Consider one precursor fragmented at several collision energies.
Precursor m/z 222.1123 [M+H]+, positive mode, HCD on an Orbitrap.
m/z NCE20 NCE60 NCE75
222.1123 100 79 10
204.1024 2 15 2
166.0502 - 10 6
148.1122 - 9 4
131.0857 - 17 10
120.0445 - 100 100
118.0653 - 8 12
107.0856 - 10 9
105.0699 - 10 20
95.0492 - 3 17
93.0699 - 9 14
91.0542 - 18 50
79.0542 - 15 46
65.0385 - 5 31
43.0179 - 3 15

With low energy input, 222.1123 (C12H16NO3+) is the prominent product ion; with high energy input, 120.0445 (C7H6NO+) is.
Suggest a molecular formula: C12H15NO3
Any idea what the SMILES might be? CC1(C)CCc2[nH]c(=O)c(C(=O)O)cc2C1
What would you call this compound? 6,6-dimethyl-2-oxo-1,2,5,6,7,8-hexahydroquinoline-3-carboxylic acid
